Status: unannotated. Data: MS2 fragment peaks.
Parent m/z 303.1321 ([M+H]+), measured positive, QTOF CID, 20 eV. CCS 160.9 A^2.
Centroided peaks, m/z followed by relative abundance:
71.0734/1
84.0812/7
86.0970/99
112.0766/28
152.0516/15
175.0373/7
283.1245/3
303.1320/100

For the [M+H]+ case the neutral comes to 303.1321 - 1.0073 = 302.1248 Da.
We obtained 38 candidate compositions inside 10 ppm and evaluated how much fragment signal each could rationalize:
C9H15FN8O3 -1.0 ppm, 100%
C14H17F3N2O2 +2.0 ppm, 100%
C12H14N8O2 +2.8 ppm, 98%
C17H16F2N2O +5.8 ppm, 100%
C16H18N2O4 -6.1 ppm, 98%
Coverage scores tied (C14H17F3N2O2, C9H15FN8O3); formula set to C14H17F3N2O2 (+2.0 ppm, RDBE 6).
Subformula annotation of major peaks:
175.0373 C8H6F3O+, loss of C6H12N2O
112.0766 C6H10NO+, loss of C8H8F3NO
86.0970 C5H12N+, loss of C9H6F3NO2
84.0812 C5H10N+, loss of C9H8F3NO2
Substructure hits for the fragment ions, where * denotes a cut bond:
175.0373 *Cc1c(F)cccc1OC(F)F
112.0766 *C(=O)N(C)CC(=C)C
86.0970 *N(C)CC(=C)C
84.0812 *N(C)CC(=C)C
ID: C(F)(F)Oc1cccc(F)c1CNC(=O)N(C)CC(=C)C  FORMULA: C14H17F3N2O2
